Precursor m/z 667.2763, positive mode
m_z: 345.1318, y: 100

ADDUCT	[2M+Na]+
FORMULA	C18H18N4O2
PRECURSOR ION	C36H36N8NaO4+
INSTRUMENT	Bruker timsTOF Pro 2
COLLISION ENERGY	stepped 20/40/60 eV
CCS	251.0
